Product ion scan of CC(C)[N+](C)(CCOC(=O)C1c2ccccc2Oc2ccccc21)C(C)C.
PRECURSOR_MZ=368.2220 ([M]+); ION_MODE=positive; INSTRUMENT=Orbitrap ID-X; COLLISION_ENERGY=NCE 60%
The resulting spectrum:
mzs = [58.065,100.112,181.065]
intensities = [39,18,100]
ann = ["","C6H14N+","C13H9O+"]
